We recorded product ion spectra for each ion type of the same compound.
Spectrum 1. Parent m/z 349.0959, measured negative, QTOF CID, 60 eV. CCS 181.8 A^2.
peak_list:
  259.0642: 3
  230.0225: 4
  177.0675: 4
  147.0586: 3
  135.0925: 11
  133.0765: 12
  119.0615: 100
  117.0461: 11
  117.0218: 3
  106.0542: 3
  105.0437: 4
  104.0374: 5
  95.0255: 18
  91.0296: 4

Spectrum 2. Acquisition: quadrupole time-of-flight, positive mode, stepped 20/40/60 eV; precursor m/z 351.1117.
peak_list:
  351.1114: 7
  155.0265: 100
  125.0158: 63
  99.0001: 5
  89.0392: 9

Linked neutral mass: 350.1032 from 349.0959 as [M-H]-; 350.1044 from 351.1117 as [M+H]+
Q: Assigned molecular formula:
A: C17H19ClN2O4
Q: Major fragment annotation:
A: from the [M+H]+ precursor, 155.0265 C8H8ClO+; 125.0158 C7H6Cl+; 99.0001 C5H4Cl+; 89.0392 C7H5+
Q: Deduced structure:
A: COc1cc(Cl)ccc1Cn1cc(C2OCCCC2C(=O)O)cn1
Q: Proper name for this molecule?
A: (2R,3R)-2-{1-[(4-chloro-2-methoxyphenyl)methyl]-1H-pyrazol-4-yl}oxane-3-carboxylic acid
